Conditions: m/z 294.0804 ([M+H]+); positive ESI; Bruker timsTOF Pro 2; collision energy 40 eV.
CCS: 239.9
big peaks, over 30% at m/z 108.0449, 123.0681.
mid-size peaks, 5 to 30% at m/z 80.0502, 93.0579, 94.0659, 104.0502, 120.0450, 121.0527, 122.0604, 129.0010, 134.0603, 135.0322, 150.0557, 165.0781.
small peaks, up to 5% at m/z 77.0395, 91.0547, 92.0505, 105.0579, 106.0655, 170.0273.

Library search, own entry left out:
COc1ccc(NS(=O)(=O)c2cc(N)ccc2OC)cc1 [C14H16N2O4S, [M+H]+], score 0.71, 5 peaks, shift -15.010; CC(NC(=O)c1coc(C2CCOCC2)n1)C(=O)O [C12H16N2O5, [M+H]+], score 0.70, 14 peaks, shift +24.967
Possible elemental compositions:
C9H18F3NO2S2 (+0.1 ppm), C14H15NO4S (+3.2 ppm), C15H8FN5O (+6.3 ppm); 42 CHNOPSFCl formulas within 10 ppm
Write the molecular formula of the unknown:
C14H15NO4S
Functional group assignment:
amide, methoxy, benzene ring, furan
Canonical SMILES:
c1coc(C)c1S(=O)CC(=O)Nc1ccccc1OC
